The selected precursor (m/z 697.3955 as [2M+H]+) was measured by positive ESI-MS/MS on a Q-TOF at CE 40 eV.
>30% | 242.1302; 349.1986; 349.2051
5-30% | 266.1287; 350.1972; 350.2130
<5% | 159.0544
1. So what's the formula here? C21H24N4O
2. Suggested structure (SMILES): Cc1ccn2cc(C(=O)N3CCC(Nc4ccccc4C)CC3)nc2c1
